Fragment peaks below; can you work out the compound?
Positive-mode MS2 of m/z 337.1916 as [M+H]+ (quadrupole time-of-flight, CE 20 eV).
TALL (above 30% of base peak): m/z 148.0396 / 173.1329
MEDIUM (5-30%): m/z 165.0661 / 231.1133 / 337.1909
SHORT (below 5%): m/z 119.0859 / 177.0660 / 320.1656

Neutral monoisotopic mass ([M+H]+): 337.1916 - 1.0073 = 336.1843 Da
Only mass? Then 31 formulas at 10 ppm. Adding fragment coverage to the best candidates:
C12H26FN6O2P +1.3 ppm, 66%
C21H24N2O2 +1.6 ppm, 100%
C18H25FN2O3 -1.8 ppm, 100%
C11H22F2N8O2 +2.8 ppm, 66%
C18H28N2O2S -8.4 ppm, 99%
Equal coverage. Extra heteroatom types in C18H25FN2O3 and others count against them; C21H24N2O2 stands (+1.6 ppm, RDBE 11).
Can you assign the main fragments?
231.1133 C13H15N2O2+, loss of C8H10
173.1329 C13H17+, loss of C8H8N2O2
165.0661 C8H9N2O2+, loss of C13H16
148.0396 C8H6NO2+, loss of C13H19N
119.0859 C9H11+, loss of C12H14N2O2
Bond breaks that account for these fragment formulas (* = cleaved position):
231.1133 *C1CCCCN1C(=O)c1cccc(C(N)=O)c1
173.1329 *CCCCC(*)c1cccc(C)c1C
165.0661 *N(*)C(=O)c1cccc(C(N)=O)c1
148.0396 *C(=O)c1cccc(C(N)=O)c1
Taken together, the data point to Cc1cccc(C2CCCCN2C(=O)c2cccc(C(N)=O)c2)c1C (C21H24N2O2).
